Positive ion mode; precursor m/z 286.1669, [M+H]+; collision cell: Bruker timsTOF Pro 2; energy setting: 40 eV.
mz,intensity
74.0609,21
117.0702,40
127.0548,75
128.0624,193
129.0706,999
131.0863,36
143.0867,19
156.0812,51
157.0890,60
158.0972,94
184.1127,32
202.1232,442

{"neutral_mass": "285.1590", "precursor_ion": "C15H20N5O+", "fragments": "202.1232 C13H16NO+, 129.0706 C10H9+, 128.0624 C10H8+", "formula": "C15H19N5O", "rdbe": "9", "groups": "tertiary amine; benzene ring; morpholine", "smiles": "C1COC2(CCc3ccccc32)CN1Cc1nnnn1C", "name": "4'-[(1-methyl-1H-1,2,3,4-tetrazol-5-yl)methyl]-2,3-dihydrospiro[indene-1,2'-morpholine]"}
